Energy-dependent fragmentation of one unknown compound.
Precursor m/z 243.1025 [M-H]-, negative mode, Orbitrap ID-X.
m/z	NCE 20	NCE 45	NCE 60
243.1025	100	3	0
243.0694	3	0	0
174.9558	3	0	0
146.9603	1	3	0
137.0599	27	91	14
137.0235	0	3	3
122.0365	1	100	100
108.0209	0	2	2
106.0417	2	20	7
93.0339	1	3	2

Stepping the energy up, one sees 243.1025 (C15H15O3-) lose its lead to 122.0365 (C7H6O2-).
1. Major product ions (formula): 137.0599 C8H9O2-, 122.0365 C7H6O2-, 106.0417 C7H6O-
2. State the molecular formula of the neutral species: C15H16O3
3. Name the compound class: Phenylpropanoids and polyketides / Stilbenes
4. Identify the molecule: Batatasin IV
5. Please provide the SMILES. COc1cc(O)cc(CCc2ccccc2O)c1
6. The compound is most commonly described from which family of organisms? Dioscoreaceae
